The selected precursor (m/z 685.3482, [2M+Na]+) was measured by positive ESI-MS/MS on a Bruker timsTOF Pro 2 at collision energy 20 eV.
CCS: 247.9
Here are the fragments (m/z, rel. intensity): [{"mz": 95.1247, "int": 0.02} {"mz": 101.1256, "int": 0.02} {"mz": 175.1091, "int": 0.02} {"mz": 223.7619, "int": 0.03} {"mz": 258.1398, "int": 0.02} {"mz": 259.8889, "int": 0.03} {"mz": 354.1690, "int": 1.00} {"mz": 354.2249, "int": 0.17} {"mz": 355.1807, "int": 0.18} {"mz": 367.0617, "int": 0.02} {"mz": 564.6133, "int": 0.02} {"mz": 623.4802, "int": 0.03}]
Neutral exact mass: 331.1808. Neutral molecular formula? C17H22FN5O. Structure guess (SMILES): O=C(NCCc1nnc2n1CCCCC2)NCc1ccccc1F. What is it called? 1-[(2-fluorophenyl)methyl]-3-(2-{5H,6H,7H,8H,9H-[1,2,4]triazolo[4,3-a]azepin-3-yl}ethyl)urea.
